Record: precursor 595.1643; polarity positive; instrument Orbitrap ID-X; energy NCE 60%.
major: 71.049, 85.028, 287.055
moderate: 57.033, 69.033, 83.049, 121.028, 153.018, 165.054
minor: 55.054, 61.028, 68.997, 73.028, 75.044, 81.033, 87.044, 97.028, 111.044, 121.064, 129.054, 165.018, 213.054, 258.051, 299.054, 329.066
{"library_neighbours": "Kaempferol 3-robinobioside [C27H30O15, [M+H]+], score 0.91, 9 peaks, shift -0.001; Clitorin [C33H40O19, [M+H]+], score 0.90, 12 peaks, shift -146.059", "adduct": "[M+H]+", "formula": "C27H30O15", "np_class": "Shikimates and Phenylpropanoids; Flavonoids", "smiles": "C1(CO)OC(OC2C(Oc3c(-c4ccc(O)cc4)oc4cc(O)cc(O)c4c3=O)OC(C)C(O)C2O)C(O)C(O)C1O", "name": "Kaempferol-3-O-glucosyl(1-2)rhamnoside", "main_family": "Ginkgoaceae"}
